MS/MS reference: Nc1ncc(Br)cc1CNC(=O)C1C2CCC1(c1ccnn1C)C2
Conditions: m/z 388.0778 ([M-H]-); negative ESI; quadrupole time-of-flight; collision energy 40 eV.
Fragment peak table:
**Big peaks, > 30 %** 161.1077 [C10H13N2-], 204.1139 [C11H14N3O-]
**Mid-size peaks, 5–30 %** 78.9195 [Br-], 145.0765 [C9H9N2-], 170.9555 [C5H4BrN2-], 199.9833 [C6H7BrN3-], 388.0774 [C17H19BrN5O-]
**Small peaks, ≤ 5 %** 94.0522 [C5H6N2-], 95.0618 [C5H7N2-], 120.0562 [C6H6N3-], 159.0929 [C10H11N2-], 187.0879 [C11H11N2O-]
